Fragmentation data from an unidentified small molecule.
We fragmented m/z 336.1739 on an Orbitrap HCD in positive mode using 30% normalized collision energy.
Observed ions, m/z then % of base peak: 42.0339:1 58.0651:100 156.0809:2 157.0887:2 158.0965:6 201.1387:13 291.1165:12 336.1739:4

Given [M+H]+, one obtains M = 336.1739 - 1.0073 = 335.1666 Da.
formula_candidates=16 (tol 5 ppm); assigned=C17H25N3O2S; error=-0.4 ppm; rdbe=7
Fragment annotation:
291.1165 C15H19N2O2S+, loss of dimethylamine or ethylamine (C2H7N)
201.1387 C13H17N2+, loss of C4H9NO2S
158.0965 C11H12N+, loss of C6H14N2O2S
58.0651 C3H8N+, loss of C14H18N2O2S; dimethyliminium
Confirmed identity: Almotriptan, C17H25N3O2S, CN(C)CCc1c[nH]c2ccc(CS(=O)(=O)N3CCCC3)cc12
Class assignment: Indoles and derivatives / Tryptamines and derivatives
